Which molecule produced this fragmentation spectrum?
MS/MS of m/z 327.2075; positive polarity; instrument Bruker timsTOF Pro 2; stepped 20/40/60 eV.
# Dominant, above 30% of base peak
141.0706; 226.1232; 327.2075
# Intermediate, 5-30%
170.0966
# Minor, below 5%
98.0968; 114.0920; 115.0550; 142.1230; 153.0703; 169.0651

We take [M+H]+, so the intact neutral weighs 327.2075 - 1.0073 = 326.2002 Da.
There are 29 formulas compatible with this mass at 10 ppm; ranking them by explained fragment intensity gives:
C20H26N2O2 +2.4 ppm, 100%
C10H24F2N8O2 +3.7 ppm, 97%
C25H26 -9.9 ppm, 63%
C12H30N4O4S +4.4 ppm, 37%
Record: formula C20H26N2O2; mass accuracy +2.4 ppm; RDBE 9; chosen by fragment support.
Explaining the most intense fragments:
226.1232 C15H16NO+, loss of C5H11NO
170.0966 C12H12N+, loss of C8H15NO2
141.0706 C11H9+, loss of C9H18N2O2
Here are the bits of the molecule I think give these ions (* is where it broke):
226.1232 *CCCNC(=O)Cc1ccc2ccccc2c1
141.0706 *Cc1ccc2ccccc2c1
The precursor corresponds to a C20H26N2O2 species with structure O=C(Cc1ccc2ccccc2c1)NCCCN1CCC(O)CC1.
